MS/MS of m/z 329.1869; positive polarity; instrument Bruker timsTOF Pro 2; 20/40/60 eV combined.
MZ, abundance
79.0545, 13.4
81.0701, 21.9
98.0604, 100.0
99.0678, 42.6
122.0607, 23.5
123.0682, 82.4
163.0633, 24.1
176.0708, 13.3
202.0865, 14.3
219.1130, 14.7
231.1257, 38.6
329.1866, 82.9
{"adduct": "[M+H]+", "neutral_mass": "328.1787", "precursor_ion": "C19H25N2O3+", "formula": "C19H24N2O3", "smiles": "C1(=O)C(Oc2ccc(NC(=O)C3CC3C3CC3)c(C)c2)CCN1C", "name": "N-{2-methyl-4-[(1-methyl-2-oxopyrrolidin-3-yl)oxy]phenyl}-[1,1'-bi(cyclopropane)]-2-carboxamide"}
